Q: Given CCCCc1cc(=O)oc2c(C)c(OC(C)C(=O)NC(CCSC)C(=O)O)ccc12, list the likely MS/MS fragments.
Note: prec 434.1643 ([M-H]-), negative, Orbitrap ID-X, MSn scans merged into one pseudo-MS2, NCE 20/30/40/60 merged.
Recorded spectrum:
- minor (0-5%): 187.112,147.045,146.037
- intermediate (5-30%): 201.055,189.055,159.044,131.050
- dominant (30-100%): 231.102,188.047,160.052
